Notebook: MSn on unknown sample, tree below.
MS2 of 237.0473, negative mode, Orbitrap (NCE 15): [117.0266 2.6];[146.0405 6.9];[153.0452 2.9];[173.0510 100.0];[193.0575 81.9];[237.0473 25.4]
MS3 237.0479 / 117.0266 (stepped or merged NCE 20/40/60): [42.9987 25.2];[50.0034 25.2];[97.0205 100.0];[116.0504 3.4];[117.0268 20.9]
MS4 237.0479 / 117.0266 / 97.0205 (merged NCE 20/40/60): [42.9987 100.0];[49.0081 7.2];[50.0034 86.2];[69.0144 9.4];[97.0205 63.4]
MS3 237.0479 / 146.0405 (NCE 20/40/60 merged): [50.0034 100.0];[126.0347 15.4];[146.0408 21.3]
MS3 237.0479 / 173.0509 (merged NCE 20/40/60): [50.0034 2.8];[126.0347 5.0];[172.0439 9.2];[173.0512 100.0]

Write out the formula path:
C11H7F2N2O2-, minus C7H4O2 gives C4H3F2N2-, minus FH gives C4H2FN2-
C11H7F2N2O2-, minus CHFO2 gives C10H6FN2-
What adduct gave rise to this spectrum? [M-H]-. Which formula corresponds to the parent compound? C11H8F2N2O2. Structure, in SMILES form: O=C(O)c1cnn(-c2ccccc2)c1C(F)F.
